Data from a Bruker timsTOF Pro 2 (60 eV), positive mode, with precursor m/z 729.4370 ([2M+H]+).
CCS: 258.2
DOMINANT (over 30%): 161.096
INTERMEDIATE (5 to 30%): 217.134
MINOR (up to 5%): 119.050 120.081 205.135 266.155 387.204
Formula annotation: C23H28N2O2
What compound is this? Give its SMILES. CC1(C)Cc2cccc(CNc3cccc(CN4CCCCC4=O)c3)c2O1
Exam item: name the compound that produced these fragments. 1-[(3-{[(2,2-dimethyl-2,3-dihydro-1-benzofuran-7-yl)methyl]amino}phenyl)methyl]piperidin-2-one
